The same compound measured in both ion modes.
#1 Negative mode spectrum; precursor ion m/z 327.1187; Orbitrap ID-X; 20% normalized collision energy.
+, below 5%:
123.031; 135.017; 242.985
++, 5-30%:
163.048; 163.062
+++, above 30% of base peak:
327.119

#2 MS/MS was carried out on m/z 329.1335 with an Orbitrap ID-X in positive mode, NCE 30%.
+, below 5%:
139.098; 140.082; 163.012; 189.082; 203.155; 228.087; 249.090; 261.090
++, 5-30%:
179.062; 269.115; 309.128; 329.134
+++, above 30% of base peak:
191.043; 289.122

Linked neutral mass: 328.1260 from 327.1187 as [M-H]-; 328.1262 from 329.1335 as [M+H]+
Question: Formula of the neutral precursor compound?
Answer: C13H15F3N6O
Question: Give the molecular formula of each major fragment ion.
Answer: from the [M-H]- precursor, 163.062 C7H7N4O-, 163.048 C6H6F3N2-, 135.017 C4H2F3N2-, 123.031 C4H3N4O-
Question: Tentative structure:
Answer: n1nc(NC(=O)c2cn(CC)nc2C(F)(F)F)n(C2CC2)c1C
